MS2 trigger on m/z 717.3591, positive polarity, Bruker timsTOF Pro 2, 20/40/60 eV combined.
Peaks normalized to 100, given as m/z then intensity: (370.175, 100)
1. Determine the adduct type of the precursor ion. [2M+Na]+
2. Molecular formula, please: C18H25N3O4
3. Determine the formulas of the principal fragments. 370.175 C18H25N3NaO4+
4. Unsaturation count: 8
